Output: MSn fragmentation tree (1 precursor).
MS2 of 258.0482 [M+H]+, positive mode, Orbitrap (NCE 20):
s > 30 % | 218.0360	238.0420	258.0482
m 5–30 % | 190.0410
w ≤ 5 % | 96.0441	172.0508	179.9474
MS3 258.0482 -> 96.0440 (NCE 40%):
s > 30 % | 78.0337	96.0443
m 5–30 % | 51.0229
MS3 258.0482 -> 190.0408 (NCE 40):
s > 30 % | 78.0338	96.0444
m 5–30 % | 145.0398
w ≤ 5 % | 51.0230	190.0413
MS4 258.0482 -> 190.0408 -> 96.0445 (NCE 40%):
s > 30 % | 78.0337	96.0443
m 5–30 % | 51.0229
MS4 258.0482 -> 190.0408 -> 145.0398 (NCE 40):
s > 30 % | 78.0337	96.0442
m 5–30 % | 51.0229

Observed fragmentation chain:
C10H7F3N3O2+ -(CH2F2O)-> C9H5FN3O+ -(CFN)-> C8H5N2O+
Formula: C10H6F3N3O2
Smiles: O=C(O)c1cnn(-c2ccccn2)c1C(F)(F)F
Name: 1-(pyridin-2-yl)-5-(trifluoromethyl)-1H-pyrazole-4-carboxylic acid
